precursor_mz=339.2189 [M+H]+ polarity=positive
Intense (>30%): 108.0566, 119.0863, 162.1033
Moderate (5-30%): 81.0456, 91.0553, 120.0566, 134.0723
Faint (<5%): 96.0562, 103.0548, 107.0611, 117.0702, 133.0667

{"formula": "C20H26N4O", "diagnostic_ions": "91.0553 = benzyl/tropylium", "smiles": "Cc1cccc(C)c1CC(=O)N(C)CC1CCCN1c1cccnn1", "instrument": "Bruker timsTOF Pro 2", "collision_energy": "60 eV", "ccs": "183.3"}
